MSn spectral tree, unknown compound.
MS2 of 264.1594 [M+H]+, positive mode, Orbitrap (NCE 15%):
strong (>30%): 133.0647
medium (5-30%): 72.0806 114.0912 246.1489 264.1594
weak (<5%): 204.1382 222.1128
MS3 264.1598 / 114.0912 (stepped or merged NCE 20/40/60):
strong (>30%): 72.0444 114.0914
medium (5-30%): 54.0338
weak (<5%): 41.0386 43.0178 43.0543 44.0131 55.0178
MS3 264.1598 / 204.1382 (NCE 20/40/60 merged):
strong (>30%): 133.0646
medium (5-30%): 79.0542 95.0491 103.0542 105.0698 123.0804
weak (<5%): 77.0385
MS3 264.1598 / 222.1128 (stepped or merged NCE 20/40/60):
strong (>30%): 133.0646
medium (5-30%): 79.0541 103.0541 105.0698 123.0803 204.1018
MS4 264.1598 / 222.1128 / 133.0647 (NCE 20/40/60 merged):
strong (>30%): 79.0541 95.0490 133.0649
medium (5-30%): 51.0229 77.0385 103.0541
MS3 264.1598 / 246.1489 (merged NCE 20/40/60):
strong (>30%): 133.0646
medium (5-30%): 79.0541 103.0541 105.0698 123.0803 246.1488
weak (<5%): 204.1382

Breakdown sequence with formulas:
C15H22NO3+, minus C9H10O2 gives C6H12NO+
C15H22NO3+, minus C2H4O2 gives C13H18NO+
C15H22NO3+, minus C3H6 gives C12H16NO3+, minus C3H7NO2 gives C9H9O+
C15H22NO3+, minus H2O gives C15H20NO2+
Q: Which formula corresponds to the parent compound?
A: C15H21NO3
Q: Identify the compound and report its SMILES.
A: c1cc(C(=O)N(CCC(=O)O)C(C)C)ccc1CC
